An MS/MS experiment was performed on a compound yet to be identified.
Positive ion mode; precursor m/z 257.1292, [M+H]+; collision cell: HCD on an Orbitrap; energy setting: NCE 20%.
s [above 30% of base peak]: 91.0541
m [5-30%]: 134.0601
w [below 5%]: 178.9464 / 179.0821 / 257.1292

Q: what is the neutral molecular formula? C15H16N2O2. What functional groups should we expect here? amide, aniline nitrogen, benzene ring. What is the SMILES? Cc1ccc(C(=O)NO)cc1NCc1ccccc1. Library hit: TH34.
